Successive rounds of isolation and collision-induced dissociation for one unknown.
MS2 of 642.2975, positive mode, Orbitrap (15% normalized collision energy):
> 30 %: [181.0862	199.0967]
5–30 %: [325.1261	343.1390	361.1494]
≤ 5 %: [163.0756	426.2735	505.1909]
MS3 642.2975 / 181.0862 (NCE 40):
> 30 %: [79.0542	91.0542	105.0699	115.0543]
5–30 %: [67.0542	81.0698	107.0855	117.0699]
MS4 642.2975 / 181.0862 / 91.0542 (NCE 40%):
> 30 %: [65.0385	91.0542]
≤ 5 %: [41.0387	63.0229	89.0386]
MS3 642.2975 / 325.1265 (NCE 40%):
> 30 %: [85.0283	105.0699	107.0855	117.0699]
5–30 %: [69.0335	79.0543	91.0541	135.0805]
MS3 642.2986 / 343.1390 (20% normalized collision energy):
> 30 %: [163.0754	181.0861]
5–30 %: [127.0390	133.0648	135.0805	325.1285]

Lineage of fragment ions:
C27H48NO16+, minus C17H35NO13 gives C10H13O3+, minus C3H6O3 gives C7H7+
C27H48NO16+, minus C11H27NO9 gives C16H21O7+
C27H48NO16+, minus C11H25NO8 gives C16H23O8+
Which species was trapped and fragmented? [M+NH4]+
Which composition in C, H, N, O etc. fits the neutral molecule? C27H44O16
Title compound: Kanokoside D
Structure, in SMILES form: CC(C)CC(=O)OC1OC=C(COC2OC(COC3OC(CO)C(O)C(O)C3O)C(O)C(O)C2O)C2CC(O)C(CO)C12
Best-documented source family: Caprifoliaceae
